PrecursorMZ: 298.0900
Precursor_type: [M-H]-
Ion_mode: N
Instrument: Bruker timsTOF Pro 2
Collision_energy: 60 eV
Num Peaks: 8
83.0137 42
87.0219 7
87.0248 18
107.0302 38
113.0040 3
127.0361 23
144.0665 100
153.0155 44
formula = C14H15F2NO4
smiles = O=C(O)CC1COCCN1C(=O)Cc1ccc(F)c(F)c1
